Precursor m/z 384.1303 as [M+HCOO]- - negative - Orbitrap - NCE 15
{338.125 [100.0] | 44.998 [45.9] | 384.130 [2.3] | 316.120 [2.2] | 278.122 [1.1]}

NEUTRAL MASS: 339.1327
CANDIDATE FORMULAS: C14H21ClF3N3O (-1.3 ppm), C17H25NO2S2 (-1.7 ppm), C13H22FNO8 (-2.5 ppm), C17H17N5O3 (-3.1 ppm), C7H18ClF4N9 (+3.3 ppm); 25 CHNOPSFCl formulas within 5 ppm
FORMULA: C17H25NO2S2
NEUTRAL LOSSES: CH2O2 (formic acid from the adduct) to 338.125
SMILES: CC(C)(C)c1ccc(C(=O)NCC2(O)CSCCSC2)cc1
